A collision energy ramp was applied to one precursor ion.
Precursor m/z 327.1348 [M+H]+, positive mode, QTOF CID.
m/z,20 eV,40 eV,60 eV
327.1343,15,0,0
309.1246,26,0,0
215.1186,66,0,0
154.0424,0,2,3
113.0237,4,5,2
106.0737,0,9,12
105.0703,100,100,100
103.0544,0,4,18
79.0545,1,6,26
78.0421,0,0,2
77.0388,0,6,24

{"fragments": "309.1246 C18H17N2O3+; 215.1186 C13H15N2O+; 105.0703 C8H9+; 103.0544 C8H7+; 79.0545 C6H7+; 77.0388 C6H5+", "formula": "C18H18N2O4", "smiles": "Cc1ccc(Cn2cccc(NC(=O)C3CC3C(=O)O)c2=O)cc1"}
